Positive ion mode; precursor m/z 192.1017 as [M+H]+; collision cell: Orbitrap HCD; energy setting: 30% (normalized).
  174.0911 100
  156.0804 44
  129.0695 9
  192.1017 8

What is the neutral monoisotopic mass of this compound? 191.0946. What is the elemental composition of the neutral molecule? C11H13NO2. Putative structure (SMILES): O=C(O)c1ccccc1N1CCCC1.
